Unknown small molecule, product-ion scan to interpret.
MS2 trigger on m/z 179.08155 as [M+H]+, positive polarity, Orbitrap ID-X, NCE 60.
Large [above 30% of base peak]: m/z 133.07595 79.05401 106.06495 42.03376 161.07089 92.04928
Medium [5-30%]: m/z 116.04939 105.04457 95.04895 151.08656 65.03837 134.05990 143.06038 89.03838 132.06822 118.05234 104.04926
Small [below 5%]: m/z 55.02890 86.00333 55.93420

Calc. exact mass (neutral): 178.0742
Losses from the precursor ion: H2O (water) to 161.07089, CO (carbon monoxide) to 151.08656, CH2O2 (formic acid (or H2O + CO)) to 133.07595, C3H6O2 (C3H6O2 (methyl acetate or propionic acid)) to 105.04457
State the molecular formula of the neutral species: C9H10N2O2
Structural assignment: Nc1ncc2c(c1C(=O)O)CCC2
